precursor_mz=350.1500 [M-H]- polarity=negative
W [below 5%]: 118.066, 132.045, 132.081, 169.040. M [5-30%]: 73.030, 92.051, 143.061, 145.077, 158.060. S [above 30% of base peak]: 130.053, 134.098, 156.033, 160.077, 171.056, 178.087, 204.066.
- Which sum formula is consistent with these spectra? C20H21N3O3
- Structure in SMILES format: CC(Cc1ccc(NC(=O)Cc2nn(C)c3ccccc23)cc1)C(=O)O
- Which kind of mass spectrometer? Bruker timsTOF Pro 2
- Which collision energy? 40 eV
- CCS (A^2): 175.7
